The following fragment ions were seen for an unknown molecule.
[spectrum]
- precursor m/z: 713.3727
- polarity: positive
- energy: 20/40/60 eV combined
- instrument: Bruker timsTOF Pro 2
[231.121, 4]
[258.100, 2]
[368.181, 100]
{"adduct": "[2M+Na]+", "formula": "C16H23N7O2", "smiles": "Cc1n[nH]cc1CNC(=O)NC1CCCN(c2nccn(C)c2=O)C1"}
